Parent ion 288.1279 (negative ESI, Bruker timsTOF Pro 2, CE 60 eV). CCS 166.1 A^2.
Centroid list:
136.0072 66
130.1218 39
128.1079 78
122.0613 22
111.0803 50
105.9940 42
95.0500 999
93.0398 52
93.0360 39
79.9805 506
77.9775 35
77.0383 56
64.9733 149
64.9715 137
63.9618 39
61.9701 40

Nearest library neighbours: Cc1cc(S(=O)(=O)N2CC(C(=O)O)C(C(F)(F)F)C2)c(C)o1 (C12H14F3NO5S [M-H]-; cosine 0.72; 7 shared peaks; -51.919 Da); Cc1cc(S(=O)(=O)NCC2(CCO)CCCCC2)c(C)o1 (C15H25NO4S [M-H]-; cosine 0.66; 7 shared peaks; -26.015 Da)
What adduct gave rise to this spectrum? [M-H]-
Q: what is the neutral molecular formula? C13H23NO4S
PRECURSOR_FORMULA: C13H22NO4S-
Give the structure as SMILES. Cc1cc(S(=O)(=O)NC(CCO)C(C)(C)C)c(C)o1
